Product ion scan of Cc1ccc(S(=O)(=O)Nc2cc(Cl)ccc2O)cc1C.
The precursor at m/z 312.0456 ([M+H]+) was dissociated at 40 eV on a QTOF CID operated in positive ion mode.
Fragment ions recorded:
m/z:77.0382; intensity:0.14; label:C6H5+ / m/z:79.0541; intensity:0.18 / m/z:80.0489; intensity:0.03; label:C5H6N+ / m/z:103.0540; intensity:0.12; label:C8H7+ / m/z:105.0700; intensity:1.00; label:C8H9+ / m/z:114.0102; intensity:0.07; label:C5H5ClN+ / m/z:142.0056; intensity:0.09; label:C6H5ClNO+ / m/z:143.0135; intensity:0.70
CCS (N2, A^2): 171.9
